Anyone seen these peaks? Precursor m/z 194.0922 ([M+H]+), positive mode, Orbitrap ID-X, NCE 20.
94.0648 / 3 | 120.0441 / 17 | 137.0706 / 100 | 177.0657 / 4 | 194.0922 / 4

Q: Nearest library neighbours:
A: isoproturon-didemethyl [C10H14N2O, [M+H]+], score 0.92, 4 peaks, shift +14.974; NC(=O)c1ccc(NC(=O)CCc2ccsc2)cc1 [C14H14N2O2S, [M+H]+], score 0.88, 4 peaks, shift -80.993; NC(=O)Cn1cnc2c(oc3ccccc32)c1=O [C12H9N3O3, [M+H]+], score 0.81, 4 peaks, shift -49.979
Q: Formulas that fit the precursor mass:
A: C9H11N3O2 (-1.1 ppm)
Q: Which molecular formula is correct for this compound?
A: C9H11N3O2
Q: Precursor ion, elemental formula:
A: C9H12N3O2+
Q: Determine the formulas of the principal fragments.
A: 177.0657 C9H9N2O2+; 137.0706 C7H9N2O+; 120.0441 C7H6NO+; 94.0648 C6H8N+
Q: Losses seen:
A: H3N (ammonia) to 177.0657
Q: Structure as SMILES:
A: NCC(=O)Nc1ccc(C(N)=O)cc1
Q: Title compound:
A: 4-(2-aminoacetamido)benzamide
